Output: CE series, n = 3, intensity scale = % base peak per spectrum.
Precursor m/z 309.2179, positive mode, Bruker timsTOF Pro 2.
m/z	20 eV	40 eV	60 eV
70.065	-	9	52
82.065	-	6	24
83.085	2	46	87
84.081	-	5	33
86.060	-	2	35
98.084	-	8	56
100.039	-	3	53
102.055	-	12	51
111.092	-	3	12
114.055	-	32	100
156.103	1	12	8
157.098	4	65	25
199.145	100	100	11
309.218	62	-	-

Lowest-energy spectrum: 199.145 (C10H19N2O2+) on top. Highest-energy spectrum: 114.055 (C5H8NO2+) on top.
1. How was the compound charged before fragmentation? [M+H]+
2. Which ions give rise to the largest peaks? 199.145 C10H19N2O2+, 157.098 C7H13N2O2+, 156.103 C8H14NO2+, 114.055 C5H8NO2+, 111.092 C6H11N2+, 102.055 C4H8NO2+, 100.039 C4H6NO2+, 98.084 C5H10N2+
3. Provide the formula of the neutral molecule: C17H28N2O3
4. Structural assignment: CC1CC(N2CCCN(C(=O)CC3CCCC3)CC2)C(=O)O1
